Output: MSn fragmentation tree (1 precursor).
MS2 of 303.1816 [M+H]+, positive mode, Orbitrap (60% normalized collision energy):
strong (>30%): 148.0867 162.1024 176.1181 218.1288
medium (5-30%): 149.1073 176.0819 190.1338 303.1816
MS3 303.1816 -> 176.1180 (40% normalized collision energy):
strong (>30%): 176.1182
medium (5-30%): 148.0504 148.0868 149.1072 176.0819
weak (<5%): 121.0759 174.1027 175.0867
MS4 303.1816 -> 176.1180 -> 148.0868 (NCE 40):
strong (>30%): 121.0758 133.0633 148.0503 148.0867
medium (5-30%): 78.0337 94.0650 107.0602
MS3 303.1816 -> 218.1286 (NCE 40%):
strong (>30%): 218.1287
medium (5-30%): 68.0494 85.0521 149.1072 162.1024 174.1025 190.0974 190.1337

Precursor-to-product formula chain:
C16H23N4O2+ -(C6H9NO2)-> C10H14N3+ -(C2H4)-> C8H10N3+
C16H23N4O2+ -(C4H7NO)-> C12H16N3O+
So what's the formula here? C16H22N4O2. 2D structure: O=C(NC1CC1)C1CN(c2ncnc3c2CCCC3)CCO1.
